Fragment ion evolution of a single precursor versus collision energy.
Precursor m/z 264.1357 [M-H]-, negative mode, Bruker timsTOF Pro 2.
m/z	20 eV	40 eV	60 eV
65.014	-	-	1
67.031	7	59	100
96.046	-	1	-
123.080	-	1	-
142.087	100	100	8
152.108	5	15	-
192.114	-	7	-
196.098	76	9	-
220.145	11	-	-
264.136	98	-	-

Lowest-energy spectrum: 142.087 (C7H12NO2-) on top. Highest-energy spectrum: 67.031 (C3H3N2-) on top.
Fragments: 220.145 C12H18N3O-; 196.098 C10H14NO3-; 152.108 C9H14NO-; 142.087 C7H12NO2-; 67.031 C3H3N2-
Formula: C13H19N3O3
Smiles: CC1CC(C(=O)O)CCN1C(=O)CCn1cccn1
Name: rac-(2R,4R)-2-methyl-1-[3-(1H-pyrazol-1-yl)propanoyl]piperidine-4-carboxylic acid
